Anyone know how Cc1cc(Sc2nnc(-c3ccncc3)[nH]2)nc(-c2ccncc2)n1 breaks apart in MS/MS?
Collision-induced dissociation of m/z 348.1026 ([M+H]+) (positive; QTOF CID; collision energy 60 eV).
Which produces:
78.0337  41, 79.0415  133, 105.0450  999, 117.0455  23, 118.0526  29, 123.0144  134, 150.0247  57, 158.0727  117, 159.0783  80, 202.0429  34, 203.0493  29, 261.1163  33
